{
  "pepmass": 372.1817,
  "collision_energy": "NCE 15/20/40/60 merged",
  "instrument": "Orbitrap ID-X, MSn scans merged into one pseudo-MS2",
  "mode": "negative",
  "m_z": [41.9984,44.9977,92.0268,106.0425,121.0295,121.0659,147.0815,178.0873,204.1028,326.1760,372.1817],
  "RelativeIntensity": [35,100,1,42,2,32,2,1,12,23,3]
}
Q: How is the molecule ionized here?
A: [M+HCOO]-
Q: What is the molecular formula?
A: C20H25NO3
Q: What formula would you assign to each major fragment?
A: 326.1760 C20H24NO3-; 204.1028 C12H14NO2-; 121.0659 C8H9O-; 106.0425 C7H6O-; 41.9984 CNO-
Q: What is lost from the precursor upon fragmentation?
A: CH2O2 (formic acid from the adduct) to 326.1760
Q: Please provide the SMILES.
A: COc1cccc(CC(=O)NCC(C)(O)CCc2ccccc2)c1
